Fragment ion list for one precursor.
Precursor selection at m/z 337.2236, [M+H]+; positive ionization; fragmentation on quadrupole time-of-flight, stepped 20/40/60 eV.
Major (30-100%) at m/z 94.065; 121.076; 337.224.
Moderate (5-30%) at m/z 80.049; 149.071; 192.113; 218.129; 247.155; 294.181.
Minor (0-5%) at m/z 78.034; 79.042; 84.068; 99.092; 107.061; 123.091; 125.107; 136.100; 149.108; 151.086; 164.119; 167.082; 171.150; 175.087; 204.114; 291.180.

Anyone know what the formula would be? C17H28N4O3. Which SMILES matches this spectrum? CCOCC(O)CN1CCN(C(=O)c2ccnc(N(C)C)c2)CC1.
